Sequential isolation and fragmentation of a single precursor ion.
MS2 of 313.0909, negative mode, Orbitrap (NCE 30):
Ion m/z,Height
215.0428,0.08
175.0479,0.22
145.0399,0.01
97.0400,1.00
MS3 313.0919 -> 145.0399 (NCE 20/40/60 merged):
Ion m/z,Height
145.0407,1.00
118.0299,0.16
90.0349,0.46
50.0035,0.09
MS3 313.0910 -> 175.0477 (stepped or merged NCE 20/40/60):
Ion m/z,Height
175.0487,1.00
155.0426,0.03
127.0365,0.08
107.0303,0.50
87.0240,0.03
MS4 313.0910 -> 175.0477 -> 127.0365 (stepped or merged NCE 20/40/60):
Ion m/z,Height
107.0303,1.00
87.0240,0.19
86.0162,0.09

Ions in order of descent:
C13H12F3N4O2- -(C5H7F3N2O)-> C8H5N2O-
C13H12F3N4O2- -(C6H6N2O2)-> C7H6F3N2- -(FHN2)-> C7H5F2-
Q: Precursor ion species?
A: [M-H]-
Q: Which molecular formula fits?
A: C13H13F3N4O2
Q: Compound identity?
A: 2-[5-cyclopropyl-3-(trifluoromethyl)-1H-pyrazol-1-yl]-N-(5-methyl-3-isoxazolyl)acetamide
Q: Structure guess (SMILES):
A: Cc1cc(NC(=O)Cn2nc(C(F)(F)F)cc2C2CC2)no1
